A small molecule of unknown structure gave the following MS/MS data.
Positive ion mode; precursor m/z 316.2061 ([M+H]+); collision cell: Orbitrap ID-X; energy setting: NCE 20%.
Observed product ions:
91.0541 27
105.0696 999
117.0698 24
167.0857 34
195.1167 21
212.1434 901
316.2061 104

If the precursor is [M+H]+, then M = 316.2061 - 1.0073 = 315.1988 Da.
Filtering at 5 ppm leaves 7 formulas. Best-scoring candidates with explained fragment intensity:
C23H25N +0.4 ppm, 100%
C13H23F2N7 +1.7 ppm, 98%
C10H24F3N7O -2.0 ppm, 48%
C15H29N3O2S +2.5 ppm, 51%
C20H26FNO -3.2 ppm, 100%
Rather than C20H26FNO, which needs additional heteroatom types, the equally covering C23H25N is selected (+0.4 ppm, RDBE 12).
Assign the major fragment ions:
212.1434 C15H18N+, loss of C8H8
167.0857 C13H11+, loss of C10H15N
105.0696 C8H9+, loss of C15H17N
Identification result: fendiline (C23H25N) with SMILES CC(NCCC(c1ccccc1)c1ccccc1)c1ccccc1.
Is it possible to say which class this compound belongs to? Diphenylmethanes
